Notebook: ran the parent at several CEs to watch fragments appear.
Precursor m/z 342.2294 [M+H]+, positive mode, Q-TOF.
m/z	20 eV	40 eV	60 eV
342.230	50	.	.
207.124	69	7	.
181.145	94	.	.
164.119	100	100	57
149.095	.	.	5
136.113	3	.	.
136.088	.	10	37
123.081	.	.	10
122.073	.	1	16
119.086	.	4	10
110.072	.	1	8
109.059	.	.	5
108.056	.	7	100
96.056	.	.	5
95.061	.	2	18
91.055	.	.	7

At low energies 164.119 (C9H14N3+) dominates the spectrum; 108.056 (C5H6N3+) does so at high energies.
- Major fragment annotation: 207.124 C10H15N4O+; 181.145 C9H17N4+; 164.119 C9H14N3+; 136.088 C7H10N3+; 122.073 C6H8N3+; 108.056 C5H6N3+; 95.061 C5H7N2+
- What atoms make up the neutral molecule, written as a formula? C19H27N5O
- Tentative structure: c1(C)cccc(CCNC(=O)NC2CCCN(c3cnn(C)c3)C2)c1
- Proposed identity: 1-[1-(1-methyl-1H-pyrazol-4-yl)piperidin-3-yl]-3-[2-(3-methylphenyl)ethyl]urea
